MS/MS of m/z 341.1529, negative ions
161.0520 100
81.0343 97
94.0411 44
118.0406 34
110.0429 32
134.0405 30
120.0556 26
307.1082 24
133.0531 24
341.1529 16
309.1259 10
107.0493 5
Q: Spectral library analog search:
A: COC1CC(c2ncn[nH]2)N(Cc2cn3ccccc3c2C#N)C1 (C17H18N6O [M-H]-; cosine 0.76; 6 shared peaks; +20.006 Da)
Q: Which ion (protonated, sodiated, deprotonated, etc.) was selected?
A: [M-H]-
Q: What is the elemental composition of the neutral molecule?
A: C17H19FN6O
Q: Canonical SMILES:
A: c1(C2CC(OC)CN2Cc2ccn(-c3ccc(F)cc3)n2)ncn[nH]1
Q: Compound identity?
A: 5-[(2S,4R)-1-{[1-(4-fluorophenyl)-1H-pyrazol-3-yl]methyl}-4-methoxypyrrolidin-2-yl]-1H-1,2,4-triazole
Q: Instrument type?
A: Bruker timsTOF Pro 2
Q: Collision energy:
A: 40 eV
Q: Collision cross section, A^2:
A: 189.2
